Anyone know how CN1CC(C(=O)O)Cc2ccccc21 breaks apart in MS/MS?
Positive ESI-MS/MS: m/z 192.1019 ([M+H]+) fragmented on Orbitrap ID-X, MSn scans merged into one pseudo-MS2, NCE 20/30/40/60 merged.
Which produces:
146.0964 | 100 <C10H12N+> / 130.0650 | 37 <C9H8N+> / 131.0728 | 29 <C9H9N+> / 192.1018 | 25 <C11H14NO2+> / 174.0914 | 17 <C11H12NO+> / 118.0650 | 10 <C8H8N+> / 103.0541 | 9 <C8H7+> / 95.0490 | 9 / 117.0572 | 8 <C8H7N+> / 91.0541 | 7 <C7H7+> / 120.0807 | 5 <C8H10N+> / 132.0806 | 4 <C9H10N+> / 177.0784 | 4 <C10H11NO2+> / 89.0385 | 3 <C7H5+> / 105.0698 | 3 <C8H9+> / 144.0807 | 3 <C10H10N+> / 79.0541 | 2 <C6H7+> / 90.0463 | 2 <C7H6+> / 106.0650 | 2 <C7H8N+>
